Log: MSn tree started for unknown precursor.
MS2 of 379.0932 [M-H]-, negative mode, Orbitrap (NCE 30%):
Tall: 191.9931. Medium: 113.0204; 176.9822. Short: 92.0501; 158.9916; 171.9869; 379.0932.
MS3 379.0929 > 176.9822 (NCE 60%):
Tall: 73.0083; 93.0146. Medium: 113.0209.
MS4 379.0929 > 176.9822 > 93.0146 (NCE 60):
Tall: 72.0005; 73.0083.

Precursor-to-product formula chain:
C18H17F2N2O3S- -(C12H14N2O)-> C6H3F2O2S- -(FHO2S)-> C6H2F-
Molecular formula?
C18H18F2N2O3S
Top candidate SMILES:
O=C(Nc1ccccc1)C1CCN(S(=O)(=O)c2cccc(F)c2F)CC1
